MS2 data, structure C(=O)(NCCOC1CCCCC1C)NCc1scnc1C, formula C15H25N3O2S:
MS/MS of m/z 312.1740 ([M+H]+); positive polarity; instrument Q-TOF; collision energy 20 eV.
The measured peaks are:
216.081 | 100 = C8H14N3O2S+ / 100.022 | 39 = C4H6NS+ / 312.175 | 17 = C15H26N3O2S+ / 155.028 | 17 = C6H7N2OS+ / 198.070 | 7 = C8H12N3OS+ / 158.154 | 5 = C9H20NO+ / 117.066 | 4 = C4H9N2O2+ / 112.022 | 4 = C5H6NS+ / 97.102 | 3 = C7H13+
Collision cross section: 176.7
